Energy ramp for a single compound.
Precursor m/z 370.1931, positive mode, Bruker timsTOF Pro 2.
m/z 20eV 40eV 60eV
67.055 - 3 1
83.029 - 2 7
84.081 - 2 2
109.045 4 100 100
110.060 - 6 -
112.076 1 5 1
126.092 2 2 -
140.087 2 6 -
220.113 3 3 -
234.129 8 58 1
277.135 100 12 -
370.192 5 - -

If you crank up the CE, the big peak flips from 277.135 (C15H18FN2O2+) to 109.045 (C7H6F+).
{"adduct": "[M+H]+", "formula": "C21H24FN3O2", "smiles": "CN(Cc1cccc(F)c1)C(=O)C1CCN(C(=O)Nc2ccccc2)CC1"}
